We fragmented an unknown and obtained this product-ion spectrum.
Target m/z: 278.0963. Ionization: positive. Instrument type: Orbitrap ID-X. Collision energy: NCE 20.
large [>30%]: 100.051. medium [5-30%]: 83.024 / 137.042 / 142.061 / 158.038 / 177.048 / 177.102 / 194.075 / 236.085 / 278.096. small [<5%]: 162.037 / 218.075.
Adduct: [M+H]+
neutral_monoisotopic_mass: 277.0885
Formula, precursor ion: C13H16N3O2S+
Exercise: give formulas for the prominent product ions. 177.048 C9H9N2S+, 137.042 C8H9S+, 100.051 C3H6N3O+
Assignment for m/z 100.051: C3H6N3O+
Loss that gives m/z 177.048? C4H7NO2
Provide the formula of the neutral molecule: C13H15N3O2S
How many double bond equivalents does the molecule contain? 8
Identify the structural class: Benzenoids / Benzene and substituted derivatives
Functional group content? amide, thioether, benzene ring
Structure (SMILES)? CC(=O)NC1=NN(C(C)=O)C(C)(c2ccccc2)S1
